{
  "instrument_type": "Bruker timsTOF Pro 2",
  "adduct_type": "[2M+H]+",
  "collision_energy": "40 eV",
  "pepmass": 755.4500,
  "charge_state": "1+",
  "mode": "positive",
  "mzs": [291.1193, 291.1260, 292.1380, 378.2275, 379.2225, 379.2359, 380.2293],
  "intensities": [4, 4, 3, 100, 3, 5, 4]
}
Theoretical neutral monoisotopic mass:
377.2216
Deduce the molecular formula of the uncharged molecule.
C22H27N5O
For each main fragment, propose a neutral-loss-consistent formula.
378.2275 C22H28N5O+; 291.1260 C17H15N4O+
Canonical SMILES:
O=C(Nc1cccc(-c2n[nH]c(C)n2)c1)c1ccc(CN(CC)C(C)C)cc1
